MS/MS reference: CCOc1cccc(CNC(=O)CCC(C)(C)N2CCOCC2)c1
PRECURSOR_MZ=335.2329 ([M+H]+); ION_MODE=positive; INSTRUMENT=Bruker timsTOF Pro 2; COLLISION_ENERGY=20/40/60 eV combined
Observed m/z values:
strong (>30%): 135.0809 248.1650 335.2334
medium (5-30%): 107.0494 91.0546 79.0547 77.0391 88.0761
